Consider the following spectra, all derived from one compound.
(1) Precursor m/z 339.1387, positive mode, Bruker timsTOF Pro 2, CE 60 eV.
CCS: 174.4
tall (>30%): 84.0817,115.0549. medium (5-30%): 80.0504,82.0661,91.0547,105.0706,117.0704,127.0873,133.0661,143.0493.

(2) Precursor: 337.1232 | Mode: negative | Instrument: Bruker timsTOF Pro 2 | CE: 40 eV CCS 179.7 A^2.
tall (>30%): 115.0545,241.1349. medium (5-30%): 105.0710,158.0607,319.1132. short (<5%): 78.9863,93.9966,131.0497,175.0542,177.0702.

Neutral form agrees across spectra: 338.1314 from 339.1387 as [M+H]+, 338.1305 from 337.1232 as [M-H]-.
formula: C16H22N2O4S
fragments: from the [M+H]+ precursor, 117.0704 C9H9+, 115.0549 C9H7+, 84.0817 C5H10N+, 82.0661 C5H8N+, 80.0504 C5H6N+
smiles: CS(=O)(=O)N1CCC(CNC(=O)C2(O)Cc3ccccc3C2)C1
name: 2-hydroxy-N-[(1-methanesulfonylpyrrolidin-3-yl)methyl]-2,3-dihydro-1H-indene-2-carboxamide
